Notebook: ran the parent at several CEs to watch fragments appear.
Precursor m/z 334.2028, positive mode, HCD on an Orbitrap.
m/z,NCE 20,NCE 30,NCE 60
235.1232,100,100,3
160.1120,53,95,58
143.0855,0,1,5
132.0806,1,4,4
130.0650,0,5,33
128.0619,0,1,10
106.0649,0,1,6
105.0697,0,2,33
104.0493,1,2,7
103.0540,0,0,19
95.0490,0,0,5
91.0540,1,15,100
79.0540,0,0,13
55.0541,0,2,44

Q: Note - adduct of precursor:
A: [M+H]+
Q: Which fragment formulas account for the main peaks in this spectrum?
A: 160.1120 C11H14N+, 130.0650 C9H8N+, 128.0619 C10H8+, 105.0697 C8H9+, 103.0540 C8H7+, 91.0540 C7H7+, 79.0540 C6H7+, 55.0541 C4H7+
Q: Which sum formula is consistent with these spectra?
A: C20H23N5
Q: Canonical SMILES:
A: CCC(C)(N=Cc1ccccc1)c1nnnn1-c1c(C)cccc1C
